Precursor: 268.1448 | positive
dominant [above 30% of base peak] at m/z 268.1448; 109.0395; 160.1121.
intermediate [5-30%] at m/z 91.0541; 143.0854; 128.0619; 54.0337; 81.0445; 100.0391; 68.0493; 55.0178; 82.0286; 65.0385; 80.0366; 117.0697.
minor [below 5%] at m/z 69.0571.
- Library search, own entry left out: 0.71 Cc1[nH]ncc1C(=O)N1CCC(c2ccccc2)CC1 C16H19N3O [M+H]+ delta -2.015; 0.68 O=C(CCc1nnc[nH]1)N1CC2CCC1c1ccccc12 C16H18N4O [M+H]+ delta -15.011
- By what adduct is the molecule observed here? [M+H]+
- Empirical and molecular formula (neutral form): C16H17N3O
- Key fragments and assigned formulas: 160.1121 C11H14N+; 143.0854 C11H11+; 128.0619 C10H8+; 109.0395 C5H5N2O+; 91.0541 C7H7+; 81.0445 C4H5N2+; 68.0493 C4H6N+; 54.0337 C3H4N+
- Degree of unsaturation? 10
- What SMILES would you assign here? O=C(c1ccnnc1)N1CCC(Cc2ccccc2)C1
- Which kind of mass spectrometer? Orbitrap ID-X, MSn scans merged into one pseudo-MS2
- Collision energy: merged NCE 20/40/45/60
